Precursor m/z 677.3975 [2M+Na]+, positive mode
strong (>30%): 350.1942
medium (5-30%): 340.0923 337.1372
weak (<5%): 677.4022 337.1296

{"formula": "C17H29NO5", "fragments": "350.1942 C17H29NNaO5+", "instrument": "Bruker timsTOF Pro 2", "collision_energy": "20 eV", "ccs": "247.2"}
